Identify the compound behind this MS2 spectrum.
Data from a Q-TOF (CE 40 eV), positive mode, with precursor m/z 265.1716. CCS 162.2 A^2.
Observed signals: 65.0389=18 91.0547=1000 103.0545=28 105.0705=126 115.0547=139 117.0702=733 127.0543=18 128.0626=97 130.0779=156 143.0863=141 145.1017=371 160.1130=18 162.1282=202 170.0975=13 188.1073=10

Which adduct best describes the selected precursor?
[M+H]+
Fragment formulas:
145.1017 C11H13+, 117.0702 C9H9+, 91.0547 C7H7+
Product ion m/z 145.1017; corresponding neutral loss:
C4H9FN2O
What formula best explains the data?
C15H21FN2O
Groups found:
urea; benzene ring; pyrrolidine
What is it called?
3-benzyl-N-(3-fluoropropyl)pyrrolidine-1-carboxamide
Output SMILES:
O=C(NCCCF)N1CCC(Cc2ccccc2)C1
